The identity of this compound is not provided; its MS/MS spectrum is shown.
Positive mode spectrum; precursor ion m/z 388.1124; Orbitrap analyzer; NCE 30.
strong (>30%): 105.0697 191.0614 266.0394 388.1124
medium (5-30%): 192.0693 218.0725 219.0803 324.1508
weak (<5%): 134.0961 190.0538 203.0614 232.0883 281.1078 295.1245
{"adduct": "[M+H]+", "formula": "C19H18FN3O3S", "smiles": "Cc1cccc(CS(=O)(=O)N2CCc3nc4ccc(F)cn4c(=O)c3C2)c1"}
